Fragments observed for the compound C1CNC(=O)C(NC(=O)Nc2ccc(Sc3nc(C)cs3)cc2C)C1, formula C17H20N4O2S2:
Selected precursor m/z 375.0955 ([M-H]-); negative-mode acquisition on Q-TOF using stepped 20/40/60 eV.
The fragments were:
over 30%: 98.008,113.072,139.051,235.037 | 5 to 30%: 375.096 | up to 5%: 137.031
Ion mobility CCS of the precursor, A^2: 200.0
